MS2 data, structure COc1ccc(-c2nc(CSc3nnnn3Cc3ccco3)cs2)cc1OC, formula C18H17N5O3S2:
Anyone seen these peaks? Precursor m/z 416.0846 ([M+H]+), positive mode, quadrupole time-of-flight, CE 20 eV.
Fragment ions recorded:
{"x": [81.0347,234.0589,266.0310,279.0391,388.0790,416.0860], "rel": [18,54,100,9,4,58]}
Collision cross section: 195.7
